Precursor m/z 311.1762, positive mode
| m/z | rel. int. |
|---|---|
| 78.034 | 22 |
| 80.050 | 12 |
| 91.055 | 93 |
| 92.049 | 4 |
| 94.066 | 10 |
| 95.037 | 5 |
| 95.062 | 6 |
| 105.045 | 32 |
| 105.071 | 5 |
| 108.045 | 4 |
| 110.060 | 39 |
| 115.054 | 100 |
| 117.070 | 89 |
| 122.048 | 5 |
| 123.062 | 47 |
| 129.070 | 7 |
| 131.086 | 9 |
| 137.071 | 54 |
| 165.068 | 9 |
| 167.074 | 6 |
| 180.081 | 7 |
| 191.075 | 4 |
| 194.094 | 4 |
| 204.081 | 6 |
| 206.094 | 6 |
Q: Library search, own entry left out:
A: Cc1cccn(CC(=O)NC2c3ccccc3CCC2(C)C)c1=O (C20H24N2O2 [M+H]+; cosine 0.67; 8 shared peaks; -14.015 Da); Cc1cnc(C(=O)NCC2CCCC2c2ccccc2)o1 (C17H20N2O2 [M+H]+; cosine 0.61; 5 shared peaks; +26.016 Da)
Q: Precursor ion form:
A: [M+H]+
Q: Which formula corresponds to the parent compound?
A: C19H22N2O2
Q: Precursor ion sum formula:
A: C19H23N2O2+
Q: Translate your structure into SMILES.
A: COc1cc(CNC(=O)C2(Cc3ccccc3)CCC2)ccn1
Q: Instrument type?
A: Bruker timsTOF Pro 2
Q: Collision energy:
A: 60 eV
Q: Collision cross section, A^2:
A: 173.6
